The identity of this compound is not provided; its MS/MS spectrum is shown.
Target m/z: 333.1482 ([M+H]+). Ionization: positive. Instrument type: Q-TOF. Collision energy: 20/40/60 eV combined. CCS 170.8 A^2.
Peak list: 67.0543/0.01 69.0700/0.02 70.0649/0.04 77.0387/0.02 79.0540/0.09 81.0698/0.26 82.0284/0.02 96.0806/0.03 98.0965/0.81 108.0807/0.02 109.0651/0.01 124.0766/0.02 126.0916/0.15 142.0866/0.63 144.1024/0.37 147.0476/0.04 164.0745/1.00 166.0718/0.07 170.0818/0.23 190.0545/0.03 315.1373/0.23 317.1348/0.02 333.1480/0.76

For [M+H]+ the neutral molecule weighs 333.1482 - 1.0073 = 332.1409.
Tolerance 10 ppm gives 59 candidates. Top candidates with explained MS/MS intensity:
C12H18F2N6O3 +0.2 ppm, 100%
C14H24N2O5S +1.0 ppm, 100%
C13H22FN4O3P -1.3 ppm, 98%
Explained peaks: C14H24N2O5S ties C12H18F2N6O3. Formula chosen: C14H24N2O5S (+1.0 ppm, RDBE 4).
Product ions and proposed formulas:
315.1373 C14H23N2O4S+, loss of water (H2O)
170.0818 C8H12NO3+, loss of C6H13NO2S
164.0745 C6H14NO2S+, loss of C8H11NO3
144.1024 C7H14NO2+, loss of C7H11NO3S
142.0866 C7H12NO2+, loss of C7H13NO3S
98.0965 C6H12N+, loss of C8H13NO5S
81.0698 C6H9+, loss of C8H16N2O5S
Cleavage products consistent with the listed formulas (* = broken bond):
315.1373 *C(=O)C1CC(C)CN(C(=O)NCC2CCCCS2(=O)=O)C1
170.0818 *C(=O)N1CC(C)CC(C(=O)O)C1
164.0745 *NCC1CCCCS1(=O)=O
144.1024 *N1CC(C)CC(C(=O)O)C1
So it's CC1CC(C(=O)O)CN(C(=O)NCC2CCCCS2(=O)=O)C1, which fits C14H24N2O5S.
